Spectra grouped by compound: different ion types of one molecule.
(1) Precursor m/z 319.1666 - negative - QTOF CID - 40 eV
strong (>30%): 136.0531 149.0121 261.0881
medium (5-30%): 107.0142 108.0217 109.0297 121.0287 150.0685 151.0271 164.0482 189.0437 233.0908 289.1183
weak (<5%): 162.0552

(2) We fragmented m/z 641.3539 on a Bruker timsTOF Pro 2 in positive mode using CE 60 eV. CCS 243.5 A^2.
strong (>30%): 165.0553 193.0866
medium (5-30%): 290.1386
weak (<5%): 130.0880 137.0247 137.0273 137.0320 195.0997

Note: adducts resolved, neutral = 320.1739 from 319.1666 as [M-H]-, 320.1733 from 641.3539 as [2M+H]+.
1. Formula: C17H24N2O4
2. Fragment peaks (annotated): from the [2M+H]+ precursor, 290.1386 C16H20NO4+; 193.0866 C11H13O3+; 165.0553 C9H9O3+
3. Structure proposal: C1(NC(=O)c2ccc(OCC)c(OCC)c2)CCC(=O)N(C)C1
